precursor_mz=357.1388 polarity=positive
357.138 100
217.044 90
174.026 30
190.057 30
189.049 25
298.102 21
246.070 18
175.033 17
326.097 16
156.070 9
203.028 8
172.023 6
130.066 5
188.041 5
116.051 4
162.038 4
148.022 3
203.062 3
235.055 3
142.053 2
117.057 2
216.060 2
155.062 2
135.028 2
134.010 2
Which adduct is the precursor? [M+H]+. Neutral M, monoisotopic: 356.1307. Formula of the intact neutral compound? C18H20N4O2S. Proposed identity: 2-[N-(but-2-yn-1-yl)-1-{3-[2-(methylsulfanyl)-1H-imidazol-1-yl]phenyl}formamido]-N-methylacetamide. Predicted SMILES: CC#CCN(CC(=O)NC)C(=O)c1cccc(-n2ccnc2SC)c1. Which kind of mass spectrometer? Bruker timsTOF Pro 2. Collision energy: stepped 20/40/60 eV. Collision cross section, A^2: 189.4.
